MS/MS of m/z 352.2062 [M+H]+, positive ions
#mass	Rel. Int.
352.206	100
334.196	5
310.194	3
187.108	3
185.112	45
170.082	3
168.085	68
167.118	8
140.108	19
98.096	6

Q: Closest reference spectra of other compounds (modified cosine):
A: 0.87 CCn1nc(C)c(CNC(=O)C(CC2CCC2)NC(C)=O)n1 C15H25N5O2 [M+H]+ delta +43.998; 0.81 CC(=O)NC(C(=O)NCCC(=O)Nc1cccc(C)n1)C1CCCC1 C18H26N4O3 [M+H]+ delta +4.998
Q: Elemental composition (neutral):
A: C18H29N3O2S
Q: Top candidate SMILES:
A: CC(=O)NC(CC1CCC1)C(=O)NC(C)c1nc(C(C)(C)C)cs1
Q: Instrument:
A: Bruker timsTOF Pro 2
Q: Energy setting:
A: 20 eV
Q: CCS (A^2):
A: 185.3
